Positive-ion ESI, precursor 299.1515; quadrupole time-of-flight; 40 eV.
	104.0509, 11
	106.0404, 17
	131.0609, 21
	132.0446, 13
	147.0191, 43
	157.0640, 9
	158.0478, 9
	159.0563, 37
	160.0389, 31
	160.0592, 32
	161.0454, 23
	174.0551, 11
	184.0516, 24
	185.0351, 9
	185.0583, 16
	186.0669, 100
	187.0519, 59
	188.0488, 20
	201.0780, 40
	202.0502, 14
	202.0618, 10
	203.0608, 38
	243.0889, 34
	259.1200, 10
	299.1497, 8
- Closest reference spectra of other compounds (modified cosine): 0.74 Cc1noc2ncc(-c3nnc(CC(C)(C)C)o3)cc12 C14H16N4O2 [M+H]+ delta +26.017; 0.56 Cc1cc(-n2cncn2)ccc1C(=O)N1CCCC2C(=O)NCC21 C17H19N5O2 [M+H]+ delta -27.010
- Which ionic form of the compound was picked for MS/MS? [M+H]+
- Neutral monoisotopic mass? 298.1430
- Formula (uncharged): C16H18N4O2
- Any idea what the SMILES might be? CC(C)(C)Cc1nnc(-c2cnc3onc(C4CC4)c3c2)o1
